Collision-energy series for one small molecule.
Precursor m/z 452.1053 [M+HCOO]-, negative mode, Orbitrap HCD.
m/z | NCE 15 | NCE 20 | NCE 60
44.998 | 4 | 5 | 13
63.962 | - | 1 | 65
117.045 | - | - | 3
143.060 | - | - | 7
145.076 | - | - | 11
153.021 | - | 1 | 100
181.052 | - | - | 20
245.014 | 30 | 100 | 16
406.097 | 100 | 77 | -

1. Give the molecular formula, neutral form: C19H22ClN3O3S
2. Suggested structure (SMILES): c1cc(NC(=O)NCCCc2ccccc2)cc(N2CCCS2(=O)=O)c1Cl
